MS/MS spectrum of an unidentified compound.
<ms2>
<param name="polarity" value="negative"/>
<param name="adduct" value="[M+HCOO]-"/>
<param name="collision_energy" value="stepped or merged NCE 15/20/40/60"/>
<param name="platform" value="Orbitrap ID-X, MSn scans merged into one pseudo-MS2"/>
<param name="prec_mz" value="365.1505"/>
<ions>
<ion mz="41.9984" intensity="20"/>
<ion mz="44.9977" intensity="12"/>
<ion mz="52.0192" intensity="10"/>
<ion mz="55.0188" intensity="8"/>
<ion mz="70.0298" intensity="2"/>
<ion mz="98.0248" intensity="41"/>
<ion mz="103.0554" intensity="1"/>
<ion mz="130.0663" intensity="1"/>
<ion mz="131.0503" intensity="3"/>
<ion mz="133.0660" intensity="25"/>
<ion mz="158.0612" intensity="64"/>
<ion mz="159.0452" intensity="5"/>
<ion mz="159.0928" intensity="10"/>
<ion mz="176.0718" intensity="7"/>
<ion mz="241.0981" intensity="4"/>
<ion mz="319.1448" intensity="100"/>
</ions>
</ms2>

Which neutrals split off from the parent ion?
CH2O2 (formic acid from the adduct) to 319.1448
Predicted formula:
C20H20N2O2
Resolved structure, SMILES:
O=C(CCC(=O)c1ccccc1)NCCc1c[nH]c2ccccc12
